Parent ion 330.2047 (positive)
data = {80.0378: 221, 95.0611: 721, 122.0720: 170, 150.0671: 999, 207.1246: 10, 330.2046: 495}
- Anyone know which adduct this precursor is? [M+H]+
- Formula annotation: C16H23N7O
- Top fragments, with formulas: 150.0671 C7H8N3O+, 122.0720 C6H8N3+, 95.0611 C5H7N2+, 80.0378 C4H4N2+
- Give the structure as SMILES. CCc1nc(C2CCN(C(=O)c3cnc(N(C)C)cn3)CC2)n[nH]1
- MS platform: Bruker timsTOF Pro 2
- Collision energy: stepped 20/40/60 eV
- CCS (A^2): 182.2
